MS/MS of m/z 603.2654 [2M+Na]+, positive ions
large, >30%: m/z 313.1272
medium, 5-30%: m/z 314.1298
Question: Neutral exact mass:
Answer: 290.1379
Question: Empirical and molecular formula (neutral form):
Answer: C14H18N4O3
Question: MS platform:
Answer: Bruker timsTOF Pro 2
Question: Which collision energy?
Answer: 40 eV
Question: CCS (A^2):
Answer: 235.3
